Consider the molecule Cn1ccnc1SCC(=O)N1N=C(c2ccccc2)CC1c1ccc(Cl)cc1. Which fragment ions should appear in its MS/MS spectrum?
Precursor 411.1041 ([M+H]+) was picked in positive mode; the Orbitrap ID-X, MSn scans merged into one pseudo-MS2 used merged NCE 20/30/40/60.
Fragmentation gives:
42.0339	6
44.9794	3
69.0447	4
71.9902	37
81.0447	2
82.0525	15
83.0603	16
95.0603	12
113.0168	27
127.0324	46
155.0274	100
411.1051	8
